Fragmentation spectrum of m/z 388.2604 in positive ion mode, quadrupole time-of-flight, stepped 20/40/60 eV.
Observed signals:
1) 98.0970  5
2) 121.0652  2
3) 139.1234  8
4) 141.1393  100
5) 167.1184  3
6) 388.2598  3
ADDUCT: [M+H]+
FRAGMENTS: 141.1393 C8H17N2+; 139.1234 C8H15N2+; 98.0970 C6H12N+
FORMULA: C22H33N3O3
SMILES: c1cc(C2(CNC(=O)N3CCN4CCCCC4C3)CCOCC2)ccc1OC
NAME: N-{[4-(4-methoxyphenyl)oxan-4-yl]methyl}-octahydro-1H-pyrido[1,2-a]pyrazine-2-carboxamide
